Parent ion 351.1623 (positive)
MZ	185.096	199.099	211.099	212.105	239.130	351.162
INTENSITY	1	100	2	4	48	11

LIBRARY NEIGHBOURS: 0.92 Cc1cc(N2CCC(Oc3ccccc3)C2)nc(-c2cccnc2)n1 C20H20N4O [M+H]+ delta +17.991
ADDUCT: [M+H]+
NEUTRAL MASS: 350.1543
FORMULA: C20H19FN4O
SMILES: Fc1cccc(OC2CCN(c3cc(C)nc(-c4cccnc4)n3)C2)c1
INSTRUMENT: Bruker timsTOF Pro 2
COLLISION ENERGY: 40 eV
CCS: 189.3
